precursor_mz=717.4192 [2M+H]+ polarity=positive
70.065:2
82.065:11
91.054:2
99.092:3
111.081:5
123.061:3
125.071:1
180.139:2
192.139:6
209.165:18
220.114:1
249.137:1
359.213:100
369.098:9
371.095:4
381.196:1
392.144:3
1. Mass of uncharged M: 358.2057
2. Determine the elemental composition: C21H27FN2O2
3. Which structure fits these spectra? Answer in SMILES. CCCC1CC1C(=O)N1CC2C(C1)C2NC(=O)CCc1ccccc1F
4. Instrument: Bruker timsTOF Pro 2
5. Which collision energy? stepped 20/40/60 eV
6. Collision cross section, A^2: 264.1
